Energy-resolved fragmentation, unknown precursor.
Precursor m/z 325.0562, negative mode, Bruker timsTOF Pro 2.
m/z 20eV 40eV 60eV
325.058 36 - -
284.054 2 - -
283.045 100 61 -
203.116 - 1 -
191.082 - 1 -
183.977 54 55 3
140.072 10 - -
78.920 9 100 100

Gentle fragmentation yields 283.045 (C12H16BrN2O-) as the main ion, while stronger fragmentation makes 78.920 (Br-) the main ion.
1. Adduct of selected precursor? [M-H]-
2. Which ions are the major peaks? 283.045 C12H16BrN2O-; 183.977 C7H7BrN-; 140.072 C7H10NO2-; 78.920 Br-
3. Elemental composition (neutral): C14H19BrN2O2
4. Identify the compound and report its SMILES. CC(=O)NC(C(=O)Nc1ccc(Br)c(C)c1)C(C)C
